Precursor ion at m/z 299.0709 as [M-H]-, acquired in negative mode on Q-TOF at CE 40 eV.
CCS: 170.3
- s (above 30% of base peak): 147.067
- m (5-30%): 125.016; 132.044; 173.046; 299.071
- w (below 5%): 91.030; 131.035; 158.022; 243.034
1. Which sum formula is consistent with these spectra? C15H13ClN4O
2. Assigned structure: Cc1cc(Cl)ccc1C(=O)N=c1ccnc2n(C)[nH]cc1-2
